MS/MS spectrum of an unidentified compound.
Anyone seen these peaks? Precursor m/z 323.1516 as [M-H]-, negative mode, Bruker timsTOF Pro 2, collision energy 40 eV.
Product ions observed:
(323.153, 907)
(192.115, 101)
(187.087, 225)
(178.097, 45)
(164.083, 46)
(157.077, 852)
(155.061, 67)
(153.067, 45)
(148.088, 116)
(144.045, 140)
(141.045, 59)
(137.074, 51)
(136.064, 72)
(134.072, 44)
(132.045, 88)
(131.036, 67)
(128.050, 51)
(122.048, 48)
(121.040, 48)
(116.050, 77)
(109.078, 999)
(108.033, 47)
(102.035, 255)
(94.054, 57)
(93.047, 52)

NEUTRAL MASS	324.1586
FRAGMENTS	187.087 C11H11N2O-; 157.077 C10H9N2-; 144.045 C9H6NO-; 109.078 C6H9N2-; 102.035 C7H4N-
FORMULA	C18H20N4O2
SMILES	O1CCN(C(=O)c2cn[nH]c2C(C)C)CC1c1cccc(C#N)c1
NAME	3-{4-[5-(propan-2-yl)-1H-pyrazole-4-carbonyl]morpholin-2-yl}benzonitrile
